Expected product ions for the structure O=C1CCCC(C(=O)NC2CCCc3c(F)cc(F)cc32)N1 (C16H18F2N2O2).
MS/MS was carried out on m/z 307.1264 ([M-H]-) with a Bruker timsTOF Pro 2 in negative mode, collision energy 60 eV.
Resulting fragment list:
FAINT, below 5%: m/z 124.058 / 125.037 [C5H5N2O2-] / 158.045 / 163.037 [C10H5F2-] / 214.067
MODERATE, 5-30%: m/z 107.032 / 123.057 / 123.060 [C8H8F-] / 133.047 / 141.067 [C6H9N2O2-] / 141.070 / 145.047 / 160.057 [C10H7FN-] / 170.046
INTENSE, above 30% of base peak: m/z 96.044 [C5H6NO-] / 96.047 / 127.036 [C7H5F2-]
Collision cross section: 173.0
